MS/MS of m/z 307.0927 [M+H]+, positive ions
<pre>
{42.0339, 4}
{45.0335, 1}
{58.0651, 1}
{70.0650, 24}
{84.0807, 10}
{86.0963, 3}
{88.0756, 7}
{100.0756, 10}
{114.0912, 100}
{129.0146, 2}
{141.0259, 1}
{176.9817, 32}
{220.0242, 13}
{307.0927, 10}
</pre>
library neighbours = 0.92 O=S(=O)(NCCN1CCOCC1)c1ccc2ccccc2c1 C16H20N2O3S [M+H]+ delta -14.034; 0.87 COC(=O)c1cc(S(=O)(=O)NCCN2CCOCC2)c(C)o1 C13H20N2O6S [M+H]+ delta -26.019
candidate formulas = C12H16F2N2O3S (+1.5 ppm), C9H17F3N2O4S (-2.3 ppm), C10H21F2O4PS (-3.9 ppm), C17H13F3O2 (-4.4 ppm), C8H15F4N4O2P (-4.7 ppm); 33 CHNOPSFCl formulas within 5 ppm
formula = C12H16F2N2O3S
smiles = O=S(=O)(NCCN1CCOCC1)c1c(F)cccc1F
name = 2,6-difluoro-N-[2-(4-morpholinyl)ethyl]benzenesulfonamide
instrument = Orbitrap ID-X
collision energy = NCE 45%
